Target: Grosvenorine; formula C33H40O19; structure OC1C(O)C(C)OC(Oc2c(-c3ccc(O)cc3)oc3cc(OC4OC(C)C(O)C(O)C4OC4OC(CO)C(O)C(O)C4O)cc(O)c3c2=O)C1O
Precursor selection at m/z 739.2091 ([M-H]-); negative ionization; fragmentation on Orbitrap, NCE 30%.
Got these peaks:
593.1552;0.103 | 431.1005;0.058 | 285.0406;1.000
